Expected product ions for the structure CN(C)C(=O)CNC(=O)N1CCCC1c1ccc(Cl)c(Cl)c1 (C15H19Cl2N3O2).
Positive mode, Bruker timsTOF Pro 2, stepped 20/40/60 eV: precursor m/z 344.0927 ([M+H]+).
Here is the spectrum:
129.069 100
299.036 78
199.008 73
242.014 70
164.039 63
163.031 24
128.062 23
158.977 21
271.041 17
127.055 12
